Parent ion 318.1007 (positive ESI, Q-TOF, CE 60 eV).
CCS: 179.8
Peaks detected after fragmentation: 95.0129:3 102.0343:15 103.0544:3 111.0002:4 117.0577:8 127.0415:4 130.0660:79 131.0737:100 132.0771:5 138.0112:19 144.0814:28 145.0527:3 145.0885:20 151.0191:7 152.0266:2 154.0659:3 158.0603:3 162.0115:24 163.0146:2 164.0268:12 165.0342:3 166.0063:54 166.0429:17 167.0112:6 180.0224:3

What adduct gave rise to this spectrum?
[M+H]+
Write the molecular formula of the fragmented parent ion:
C16H17ClN3O2+
Q: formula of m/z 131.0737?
C9H9N+
m/z 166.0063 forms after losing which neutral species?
C8H12N2O
State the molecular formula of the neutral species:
C16H16ClN3O2
rdbe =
10
Canonical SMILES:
Cn1nc(C(=O)N2CC(C)(C)c3c(Cl)cccc32)ccc1=O
State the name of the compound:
6-(4-chloro-3,3-dimethyl-2,3-dihydro-1H-indole-1-carbonyl)-2-methyl-2,3-dihydropyridazin-3-one
